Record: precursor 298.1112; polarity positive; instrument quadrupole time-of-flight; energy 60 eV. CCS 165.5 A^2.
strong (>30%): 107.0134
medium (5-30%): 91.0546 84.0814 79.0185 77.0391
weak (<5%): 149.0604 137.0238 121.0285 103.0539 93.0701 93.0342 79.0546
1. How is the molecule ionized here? [M+H]+
2. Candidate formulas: C14H19NO4S (+1.5 ppm), C9H14F3N5O3 (-3.2 ppm), C11H17F2NO6 (+5.1 ppm); 32 CHNOPSFCl formulas within 10 ppm
3. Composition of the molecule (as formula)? C14H19NO4S
4. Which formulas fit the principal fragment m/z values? 107.0134 C6H3O2+, 91.0546 C7H7+, 84.0814 C5H10N+, 79.0185 C5H3O+, 77.0391 C6H5+
5. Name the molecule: 1-(3,4-dihydro-2H-1,5-benzodioxepine-7-sulfonyl)piperidine
6. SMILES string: O=S(=O)(c1ccc2c(c1)OCCCO2)N1CCCCC1
